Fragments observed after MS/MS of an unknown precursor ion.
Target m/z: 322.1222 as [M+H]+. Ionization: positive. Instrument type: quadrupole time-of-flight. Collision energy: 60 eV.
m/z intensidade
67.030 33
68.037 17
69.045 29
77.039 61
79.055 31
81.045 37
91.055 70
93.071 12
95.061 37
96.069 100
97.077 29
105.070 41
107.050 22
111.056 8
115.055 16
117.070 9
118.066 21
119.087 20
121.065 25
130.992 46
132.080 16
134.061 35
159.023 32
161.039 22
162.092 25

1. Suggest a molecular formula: C15H19N3O3S
2. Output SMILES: O=S(=O)(c1cnn(CC)c1)N1CCOc2ccc(C)cc2C1
